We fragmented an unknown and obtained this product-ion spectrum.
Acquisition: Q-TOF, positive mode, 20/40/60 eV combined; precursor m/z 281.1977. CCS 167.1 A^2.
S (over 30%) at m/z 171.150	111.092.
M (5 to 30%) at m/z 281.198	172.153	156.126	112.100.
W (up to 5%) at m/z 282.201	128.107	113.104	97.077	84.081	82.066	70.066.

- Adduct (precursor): [M+H]+
- Enter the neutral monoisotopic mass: 280.1899
- Product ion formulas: 171.150 C9H19N2O+, 112.100 C6H12N2+, 111.092 C6H11N2+
- Annotation, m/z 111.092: C6H11N2+
- Based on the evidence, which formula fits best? C14H24N4O2
- Tentative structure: COCCN1CCN(Cc2nnc(C3CC3)o2)CC1C
